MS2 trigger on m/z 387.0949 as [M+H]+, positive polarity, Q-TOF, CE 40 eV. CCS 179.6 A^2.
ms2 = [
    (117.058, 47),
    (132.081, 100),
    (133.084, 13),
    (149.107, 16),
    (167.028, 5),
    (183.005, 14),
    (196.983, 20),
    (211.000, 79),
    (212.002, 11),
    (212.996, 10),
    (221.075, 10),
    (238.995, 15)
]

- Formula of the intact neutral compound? C18H18N4O2S2
- In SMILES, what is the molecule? O=C(CSCc1cc(=O)n2ccsc2n1)NCC1(c2ccccn2)CC1
